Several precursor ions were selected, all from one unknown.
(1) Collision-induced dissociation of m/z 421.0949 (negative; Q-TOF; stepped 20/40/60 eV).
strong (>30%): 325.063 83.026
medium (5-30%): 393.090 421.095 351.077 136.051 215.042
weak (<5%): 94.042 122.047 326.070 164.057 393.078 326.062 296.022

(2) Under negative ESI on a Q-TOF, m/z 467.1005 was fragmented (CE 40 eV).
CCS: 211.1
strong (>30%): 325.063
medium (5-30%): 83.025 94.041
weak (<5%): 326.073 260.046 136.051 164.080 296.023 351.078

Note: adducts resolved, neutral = 422.1022 from 421.0949 as [M-H]-; 422.1023 from 467.1005 as [M+HCOO]-.
- From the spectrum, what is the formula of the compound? C18H20Cl2N6O2
- Which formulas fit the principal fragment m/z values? from the [M-H]- precursor, 351.077 C17H12ClN6O-, 325.063 C14H15Cl2N4O-, 215.042 C11H13Cl2-, 94.042 C4H4N3-, 83.026 C3H3N2O-
- Inferred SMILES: CCC(CC)(NC(=O)c1cn(Cc2noc(C)n2)nn1)c1ccc(Cl)c(Cl)c1
